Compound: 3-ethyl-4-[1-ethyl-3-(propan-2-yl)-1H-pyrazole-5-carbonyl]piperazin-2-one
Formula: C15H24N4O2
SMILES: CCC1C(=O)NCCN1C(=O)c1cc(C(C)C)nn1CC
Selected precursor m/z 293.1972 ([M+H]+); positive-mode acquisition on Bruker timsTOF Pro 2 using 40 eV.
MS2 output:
[87.056, 3] C3H7N2O+; [122.048, 3] C6H6N2O+; [127.088, 3] C6H11N2O+; [136.088, 16] C7H10N3+; [137.072, 100] C7H9N2O+; [165.103, 24] C9H13N2O+; [166.100, 10] C8H12N3O+; [180.114, 40] C9H14N3O+; [208.145, 18] C11H18N3O+
